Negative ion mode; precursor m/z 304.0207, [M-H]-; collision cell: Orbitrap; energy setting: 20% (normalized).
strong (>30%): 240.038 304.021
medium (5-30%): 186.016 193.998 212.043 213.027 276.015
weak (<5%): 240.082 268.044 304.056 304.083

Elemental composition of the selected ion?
C10H6ClF3N5O-
Formula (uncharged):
C10H7ClF3N5O
Equivalents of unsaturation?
8
Any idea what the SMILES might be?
O=C(Cn1cnnn1)Nc1cc(C(F)(F)F)ccc1Cl
